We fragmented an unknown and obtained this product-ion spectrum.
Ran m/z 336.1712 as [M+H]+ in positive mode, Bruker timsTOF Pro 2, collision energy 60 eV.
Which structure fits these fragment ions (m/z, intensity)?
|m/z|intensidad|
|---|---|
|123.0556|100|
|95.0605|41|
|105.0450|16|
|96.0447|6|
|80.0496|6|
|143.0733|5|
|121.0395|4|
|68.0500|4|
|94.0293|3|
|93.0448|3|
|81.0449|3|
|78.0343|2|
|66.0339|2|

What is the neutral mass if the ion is [M+H]+? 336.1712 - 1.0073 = 335.1639 Da.
With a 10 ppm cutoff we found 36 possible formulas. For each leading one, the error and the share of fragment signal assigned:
C20H21N3O2 +1.6 ppm, 98%
C10H19F2N9O2 +2.8 ppm, 100%
C13H18FN9O +6.2 ppm, 100%
Result: C20H21N3O2 (+1.6 ppm, RDBE 12). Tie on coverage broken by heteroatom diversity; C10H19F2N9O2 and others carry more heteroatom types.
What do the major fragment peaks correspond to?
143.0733 C10H9N+, loss of C10H13N2O2
123.0556 C6H7N2O+, loss of C14H15NO
121.0395 C6H5N2O+, loss of C14H17NO
105.0450 C6H5N2+, loss of C14H17NO2
96.0447 C5H6NO+, loss of C15H16N2O
95.0605 C5H7N2+, loss of C15H15NO2
80.0496 C5H6N+, loss of C15H16N2O2
These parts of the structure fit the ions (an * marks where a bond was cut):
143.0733 *N(*)c1cccc2ccccc12
123.0556 *Cn1nc(C)ccc1=O
121.0395 *Cn1nc(C)ccc1=O
96.0447 *CC(=O)N(*)CCC
So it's N(CCC)(C(=O)Cn1nc(C)ccc1=O)c1cccc2ccccc12, which fits C20H21N3O2.
